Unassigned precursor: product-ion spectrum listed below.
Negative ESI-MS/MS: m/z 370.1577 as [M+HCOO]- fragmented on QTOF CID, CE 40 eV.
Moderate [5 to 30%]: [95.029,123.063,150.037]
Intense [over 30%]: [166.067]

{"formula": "C19H20FN3O", "smiles": "CCN(CC(=O)NCc1ccc(F)cc1)Cc1cccc(C#N)c1", "name": "2-{[(3-cyanophenyl)methyl](ethyl)amino}-N-[(4-fluorophenyl)methyl]acetamide"}
